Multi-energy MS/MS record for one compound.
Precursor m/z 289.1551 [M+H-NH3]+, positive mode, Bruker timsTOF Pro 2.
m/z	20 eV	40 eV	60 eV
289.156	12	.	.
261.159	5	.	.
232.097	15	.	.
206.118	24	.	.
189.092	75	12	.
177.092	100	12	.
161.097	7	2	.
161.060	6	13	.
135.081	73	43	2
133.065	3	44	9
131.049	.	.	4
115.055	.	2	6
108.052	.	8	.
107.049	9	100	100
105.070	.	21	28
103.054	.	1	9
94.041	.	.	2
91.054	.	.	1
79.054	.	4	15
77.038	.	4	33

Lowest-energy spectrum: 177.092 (C11H13O2+) on top. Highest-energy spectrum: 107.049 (C7H7O+) on top.
Q: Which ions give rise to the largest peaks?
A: 232.097 C13H14NO3+; 206.118 C12H16NO2+; 189.092 C12H13O2+; 177.092 C11H13O2+; 161.060 C10H9O2+; 135.081 C9H11O+; 133.065 C9H9O+; 107.049 C7H7O+
Q: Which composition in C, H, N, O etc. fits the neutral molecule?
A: C16H23N3O3
Q: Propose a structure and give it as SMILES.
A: C(CNC(=O)NC1CC1)(Cc1ccc(OCC)cc1)C(N)=O
